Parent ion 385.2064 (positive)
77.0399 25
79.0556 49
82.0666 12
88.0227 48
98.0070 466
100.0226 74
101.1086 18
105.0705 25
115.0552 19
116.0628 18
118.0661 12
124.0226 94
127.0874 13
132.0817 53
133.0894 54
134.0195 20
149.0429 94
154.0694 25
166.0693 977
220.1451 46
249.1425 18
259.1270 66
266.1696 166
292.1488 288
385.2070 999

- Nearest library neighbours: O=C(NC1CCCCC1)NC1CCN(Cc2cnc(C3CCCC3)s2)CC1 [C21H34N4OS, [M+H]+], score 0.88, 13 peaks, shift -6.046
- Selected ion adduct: [M+H]+
- Which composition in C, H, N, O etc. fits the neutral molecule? C21H28N4OS
- Which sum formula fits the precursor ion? C21H29N4OS+
- Fragment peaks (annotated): 292.1488 C15H22N3OS+, 266.1696 C14H24N3S+, 166.0693 C9H12NS+, 149.0429 C9H9S+, 124.0226 C6H6NS+, 100.0226 C4H6NS+, 98.0070 C4H4NS+, 79.0556 C6H7+
- Structurally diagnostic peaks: 77.0399 = phenyl
- Deduced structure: O=C(Nc1ccccc1)NC1CCN(Cc2cnc(C3CCCC3)s2)CC1
- Instrument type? Bruker timsTOF Pro 2
- CE: 20/40/60 eV combined
- CCS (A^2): 202.8
